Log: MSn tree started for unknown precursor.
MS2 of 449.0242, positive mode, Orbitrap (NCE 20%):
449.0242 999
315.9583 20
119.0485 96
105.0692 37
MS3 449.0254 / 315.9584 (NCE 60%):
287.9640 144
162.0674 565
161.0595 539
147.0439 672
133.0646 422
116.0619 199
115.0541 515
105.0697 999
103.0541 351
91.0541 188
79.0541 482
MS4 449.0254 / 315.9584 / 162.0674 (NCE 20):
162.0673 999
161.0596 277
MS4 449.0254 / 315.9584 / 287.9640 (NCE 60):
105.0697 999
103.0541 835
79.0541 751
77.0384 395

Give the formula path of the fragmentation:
C20H18IO4+, minus C9H9O gives C11H9IO3+, minus CO gives C10H9IO2+
Question: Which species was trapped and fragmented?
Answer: [M+H]+
Question: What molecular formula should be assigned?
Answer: C20H17IO4
Question: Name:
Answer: 8-iodo-3,4-dimethyl-7-[2-(4-methylphenyl)-2-oxoethoxy]-2H-chromen-2-one
Question: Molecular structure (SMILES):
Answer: Cc1ccc(C(=O)COc2ccc3c(C)c(C)c(=O)oc3c2I)cc1
